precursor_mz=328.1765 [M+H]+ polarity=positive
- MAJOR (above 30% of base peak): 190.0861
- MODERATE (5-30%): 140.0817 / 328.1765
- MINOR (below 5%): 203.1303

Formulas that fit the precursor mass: C17H29NOS2 (+0.5 ppm), C17H21N5O2 (-0.9 ppm), C14H25ClF3N3 (+1.0 ppm), C14H30FNO2S2 (-3.0 ppm); 14 CHNOPSFCl formulas within 5 ppm. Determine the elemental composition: C17H21N5O2. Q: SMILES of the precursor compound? O=C(c1ccc(N2CCOCC2)cc1)N1CC(Cn2ccnn2)C1. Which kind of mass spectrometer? Orbitrap ID-X. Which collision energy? NCE 20%.
